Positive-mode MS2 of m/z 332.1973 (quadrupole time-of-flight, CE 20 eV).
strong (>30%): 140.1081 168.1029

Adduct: [M+H]+
Neutral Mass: 331.1896
Formula: C18H25N3O3
Fragments: 168.1029 C9H14NO2+, 140.1081 C8H14NO+
Smiles: CC(C)C(C(=O)N(C)Cc1ccc(C(N)=O)cc1)N1CCCC1=O
